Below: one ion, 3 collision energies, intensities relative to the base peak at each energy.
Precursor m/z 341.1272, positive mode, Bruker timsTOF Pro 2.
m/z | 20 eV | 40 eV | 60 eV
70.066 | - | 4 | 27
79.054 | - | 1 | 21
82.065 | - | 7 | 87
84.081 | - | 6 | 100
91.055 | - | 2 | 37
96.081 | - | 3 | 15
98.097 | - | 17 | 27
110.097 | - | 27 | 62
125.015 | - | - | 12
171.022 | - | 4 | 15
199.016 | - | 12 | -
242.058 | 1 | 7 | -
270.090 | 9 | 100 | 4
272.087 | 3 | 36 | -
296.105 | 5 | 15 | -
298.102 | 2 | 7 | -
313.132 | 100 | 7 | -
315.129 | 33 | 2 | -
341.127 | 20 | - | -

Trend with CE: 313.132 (C15H22ClN2O3+) dominant early, 84.081 (C5H10N+) dominant late.
ADDUCT: [M+H]+
FRAGMENTS: 313.132 C15H22ClN2O3+; 296.105 C15H19ClNO3+; 270.090 C13H17ClNO3+; 199.016 C9H8ClO3+; 171.022 C8H8ClO2+; 125.015 C7H6Cl+; 110.097 C7H12N+; 98.097 C6H12N+
FORMULA: C16H21ClN2O4
SMILES: CC(C)C1C(=O)NCCN1CCOc1ccc(C(=O)O)cc1Cl
